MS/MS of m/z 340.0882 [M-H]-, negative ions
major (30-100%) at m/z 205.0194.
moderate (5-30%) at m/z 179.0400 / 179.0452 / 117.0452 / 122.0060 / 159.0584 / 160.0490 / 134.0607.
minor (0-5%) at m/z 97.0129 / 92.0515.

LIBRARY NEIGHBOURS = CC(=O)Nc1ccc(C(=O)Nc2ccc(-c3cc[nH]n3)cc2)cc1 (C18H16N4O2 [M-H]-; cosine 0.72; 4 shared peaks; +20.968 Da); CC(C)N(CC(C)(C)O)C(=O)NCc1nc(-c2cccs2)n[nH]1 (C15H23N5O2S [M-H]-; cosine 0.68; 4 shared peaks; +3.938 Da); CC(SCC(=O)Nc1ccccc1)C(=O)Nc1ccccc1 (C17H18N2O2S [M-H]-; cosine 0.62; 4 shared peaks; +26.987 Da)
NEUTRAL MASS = 341.0946
FORMULA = C16H15N5O2S
SMILES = CC(=O)Nc1cccc(C(=O)Nc2nnc(-c3sccc3C)[nH]2)c1
NAME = 3-acetamido-N-[5-(3-methylthiophen-2-yl)-4H-1,2,4-triazol-3-yl]benzamide
INSTRUMENT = Bruker timsTOF Pro 2
COLLISION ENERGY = 60 eV
CCS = 182.4
